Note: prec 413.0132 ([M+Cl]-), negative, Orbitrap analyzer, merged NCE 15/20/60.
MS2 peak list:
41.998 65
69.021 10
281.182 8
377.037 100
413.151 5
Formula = C14H15BrN6O2
Rdbe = 10
Groups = benzene ring, aryl bromide
Smiles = CC(C)C(Oc1ccc(Br)cc1)c1noc(Cn2cnnn2)n1
